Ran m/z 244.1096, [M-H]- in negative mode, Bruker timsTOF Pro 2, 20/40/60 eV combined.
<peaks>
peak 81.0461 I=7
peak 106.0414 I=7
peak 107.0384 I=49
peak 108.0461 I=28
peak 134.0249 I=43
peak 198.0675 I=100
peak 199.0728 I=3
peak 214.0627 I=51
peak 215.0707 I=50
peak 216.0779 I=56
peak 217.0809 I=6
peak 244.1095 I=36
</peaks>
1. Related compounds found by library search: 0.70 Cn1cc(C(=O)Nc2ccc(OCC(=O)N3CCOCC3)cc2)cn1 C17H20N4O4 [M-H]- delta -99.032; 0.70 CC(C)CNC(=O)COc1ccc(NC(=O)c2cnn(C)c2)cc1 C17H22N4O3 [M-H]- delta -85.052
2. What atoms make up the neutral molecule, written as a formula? C13H15N3O2
3. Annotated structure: CCOc1ccccc1NC(=O)c1cc(C)n[nH]1
